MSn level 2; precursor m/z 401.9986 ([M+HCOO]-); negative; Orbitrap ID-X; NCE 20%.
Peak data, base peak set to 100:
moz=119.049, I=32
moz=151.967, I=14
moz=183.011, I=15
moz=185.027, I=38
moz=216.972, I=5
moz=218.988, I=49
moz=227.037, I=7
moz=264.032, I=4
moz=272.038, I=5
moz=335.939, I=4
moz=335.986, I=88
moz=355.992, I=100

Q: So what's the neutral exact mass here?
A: 357.0005
Q: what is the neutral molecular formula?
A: C12H14Cl2FNO4S
Q: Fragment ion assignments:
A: 355.992 C12H13Cl2FNO4S-; 227.037 C10H11O4S-
Q: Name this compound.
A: Florfenicol
Q: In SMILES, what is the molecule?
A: CS(=O)(=O)c1ccc(C(O)C(CF)NC(=O)C(Cl)Cl)cc1
